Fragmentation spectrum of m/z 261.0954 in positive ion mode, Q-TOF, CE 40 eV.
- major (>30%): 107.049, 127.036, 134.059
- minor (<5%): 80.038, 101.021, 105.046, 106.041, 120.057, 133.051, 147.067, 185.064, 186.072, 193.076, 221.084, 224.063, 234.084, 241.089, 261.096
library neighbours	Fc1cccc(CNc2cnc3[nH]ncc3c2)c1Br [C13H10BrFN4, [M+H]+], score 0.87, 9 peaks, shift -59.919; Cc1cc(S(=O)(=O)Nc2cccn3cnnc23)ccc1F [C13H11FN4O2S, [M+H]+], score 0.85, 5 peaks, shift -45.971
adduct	[M+H]+
neutral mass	260.0874
formula	C13H10F2N4
rdbe	10
groups	benzene ring; pyridine; pyrazole; aryl fluoride
smiles	Fc1cccc(F)c1CNc1cnc2[nH]ncc2c1
